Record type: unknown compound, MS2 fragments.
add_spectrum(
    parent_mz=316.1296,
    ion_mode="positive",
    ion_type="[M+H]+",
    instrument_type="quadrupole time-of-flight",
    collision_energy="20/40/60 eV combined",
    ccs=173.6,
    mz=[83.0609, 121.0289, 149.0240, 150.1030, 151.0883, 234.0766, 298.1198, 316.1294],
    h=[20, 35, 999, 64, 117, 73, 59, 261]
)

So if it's [M+H]+, the molecule itself is 316.1296 - 1.0073 = 315.1223 Da.
10 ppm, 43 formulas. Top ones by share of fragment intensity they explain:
C9H17N9O2S -0.9 ppm, 100%
C16H17N3O4 +1.3 ppm, 100%
C11H18ClN7O2 +4.0 ppm, 100%
C10H18N7O3P +4.6 ppm, 100%
C9H14FN9O3 +6.2 ppm, 100%
Coverage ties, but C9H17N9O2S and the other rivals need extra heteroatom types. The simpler C16H17N3O4 is right (+1.3 ppm; RDBE 10).
Major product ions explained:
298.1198 C16H16N3O3+, loss of water (H2O)
234.0766 C12H12NO4+, loss of C4H6N2
151.0883 C8H11N2O+, loss of C8H7NO3
150.1030 C8H12N3+, loss of C8H6O4
149.0240 C8H5O3+, loss of C8H13N3O
121.0289 C7H5O2+, loss of C9H13N3O2
Formula C16H17N3O4 - structure C1(c2ccnn2C)OCCC1NC(=O)c1cccc2c1OCO2.
